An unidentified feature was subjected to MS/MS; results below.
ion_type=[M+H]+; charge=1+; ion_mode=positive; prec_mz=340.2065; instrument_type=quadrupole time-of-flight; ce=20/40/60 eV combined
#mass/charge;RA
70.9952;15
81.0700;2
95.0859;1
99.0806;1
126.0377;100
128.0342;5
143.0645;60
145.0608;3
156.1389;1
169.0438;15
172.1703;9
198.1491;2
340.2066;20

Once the [M+H]+ adduct is accounted for, M = 340.2065 - 1.0073 = 339.1992 Da.
25 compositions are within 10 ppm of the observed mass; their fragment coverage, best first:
C17H29N3O2S +3.5 ppm, 96%
C10H26FN9OS +8.0 ppm, 89%
C12H27F2N7S -7.2 ppm, 87%
C22H29NS -8.4 ppm, 55%
Record: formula C17H29N3O2S; mass accuracy +3.5 ppm; RDBE 5; chosen by fragment support.
Observed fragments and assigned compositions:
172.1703 C10H22NO+, loss of C7H8N2OS
169.0438 C7H9N2OS+, loss of C10H21NO
143.0645 C6H11N2S+, loss of C11H19NO2
126.0377 C6H8NS+, loss of C11H22N2O2
Substructures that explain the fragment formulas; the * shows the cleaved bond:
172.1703 *NCC1CCCOC1C(C)(C)C
169.0438 *C(=O)NCc1csc(CC)n1
143.0645 *NCc1csc(CC)n1
126.0377 *Cc1csc(CC)n1
In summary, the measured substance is CCc1nc(CNC(=O)NCC2CCCOC2C(C)(C)C)cs1, of composition C17H29N3O2S.
